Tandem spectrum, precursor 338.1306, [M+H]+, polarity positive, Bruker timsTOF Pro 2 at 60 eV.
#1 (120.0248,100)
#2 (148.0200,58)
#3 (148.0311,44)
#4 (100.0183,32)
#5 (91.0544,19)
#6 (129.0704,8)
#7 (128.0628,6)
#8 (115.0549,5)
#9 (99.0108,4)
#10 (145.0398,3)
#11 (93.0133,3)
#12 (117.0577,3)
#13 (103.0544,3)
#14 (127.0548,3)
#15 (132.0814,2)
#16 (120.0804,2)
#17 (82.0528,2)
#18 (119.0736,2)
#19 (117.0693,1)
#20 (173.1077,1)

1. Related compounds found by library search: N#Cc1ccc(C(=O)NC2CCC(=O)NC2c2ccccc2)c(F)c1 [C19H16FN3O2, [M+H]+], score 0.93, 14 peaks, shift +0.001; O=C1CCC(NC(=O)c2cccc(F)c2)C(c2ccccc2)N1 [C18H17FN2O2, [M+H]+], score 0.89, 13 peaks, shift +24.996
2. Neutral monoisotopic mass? 337.1227
3. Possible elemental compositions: C12H16FN9S (-0.1 ppm), C19H16FN3O2 (+2.0 ppm), C14H22F2NO4P (-6.3 ppm); 62 CHNOPSFCl formulas within 10 ppm
4. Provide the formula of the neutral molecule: C19H16FN3O2
5. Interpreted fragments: 148.0200 C8H3FNO+; 129.0704 C10H9+; 120.0248 C7H3FN+; 100.0183 C7H2N+; 99.0108 C7HN+; 91.0544 C7H7+
6. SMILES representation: N#Cc1cc(C(=O)NC2CCC(=O)NC2c2ccccc2)ccc1F
